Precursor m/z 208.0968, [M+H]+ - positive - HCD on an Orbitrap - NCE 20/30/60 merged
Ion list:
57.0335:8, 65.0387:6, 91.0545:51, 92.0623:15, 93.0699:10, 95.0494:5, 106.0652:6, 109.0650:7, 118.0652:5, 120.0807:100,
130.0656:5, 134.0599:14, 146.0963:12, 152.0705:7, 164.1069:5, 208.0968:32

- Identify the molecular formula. C11H13NO3
- What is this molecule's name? Toloxatone
- SMILES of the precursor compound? c1(C)cccc(N2CC(CO)OC2=O)c1
